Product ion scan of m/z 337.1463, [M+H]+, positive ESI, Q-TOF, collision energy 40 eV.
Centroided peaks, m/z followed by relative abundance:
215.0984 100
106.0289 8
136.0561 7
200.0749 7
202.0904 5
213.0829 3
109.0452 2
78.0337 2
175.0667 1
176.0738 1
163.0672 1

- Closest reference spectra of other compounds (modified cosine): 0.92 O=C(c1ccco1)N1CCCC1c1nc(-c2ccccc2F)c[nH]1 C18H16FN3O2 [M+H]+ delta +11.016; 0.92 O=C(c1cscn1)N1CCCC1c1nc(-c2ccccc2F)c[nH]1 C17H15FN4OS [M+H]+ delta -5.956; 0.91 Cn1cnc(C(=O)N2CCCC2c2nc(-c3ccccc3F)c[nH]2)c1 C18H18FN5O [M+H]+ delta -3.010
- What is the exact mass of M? 336.1386
- Determine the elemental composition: C19H17FN4O
- Which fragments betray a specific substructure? 109.0452 = fluorobenzyl
- What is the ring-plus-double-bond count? 13
- Notes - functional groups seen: amide; benzene ring; pyridine; pyrrolidine; imidazole; aryl fluoride
- Predicted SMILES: O=C(c1ccncc1)N1CCCC1c1nc(-c2ccccc2F)c[nH]1
